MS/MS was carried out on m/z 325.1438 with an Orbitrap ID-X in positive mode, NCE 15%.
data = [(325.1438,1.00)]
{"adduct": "[M+H]+", "candidate_formulas": "C12H22ClFN4O3 (+0.2 ppm), C13H20N6O2S (-1.0 ppm), C13H26ClN2O3P (-1.3 ppm), C10H21FN6O3S (-4.5 ppm); 20 CHNOPSFCl formulas within 5 ppm", "formula": "C13H20N6O2S", "precursor_ion": "C13H21N6O2S+"}
